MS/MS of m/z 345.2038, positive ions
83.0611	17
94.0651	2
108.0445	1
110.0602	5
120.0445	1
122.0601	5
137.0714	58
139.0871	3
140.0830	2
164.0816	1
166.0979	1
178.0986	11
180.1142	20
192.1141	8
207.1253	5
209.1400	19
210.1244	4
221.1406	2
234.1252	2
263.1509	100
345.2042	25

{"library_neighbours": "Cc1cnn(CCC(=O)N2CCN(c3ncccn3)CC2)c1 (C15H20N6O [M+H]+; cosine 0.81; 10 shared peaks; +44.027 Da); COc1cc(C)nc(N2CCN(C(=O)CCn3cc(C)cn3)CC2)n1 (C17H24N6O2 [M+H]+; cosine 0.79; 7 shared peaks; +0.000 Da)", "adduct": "[M+H]+", "formula": "C17H24N6O2", "smiles": "Cc1cnn(CCC(=O)N2CCC(c3cc(O)nc(N(C)C)n3)C2)c1", "instrument": "Bruker timsTOF Pro 2", "collision_energy": "stepped 20/40/60 eV", "ccs": "177.6"}
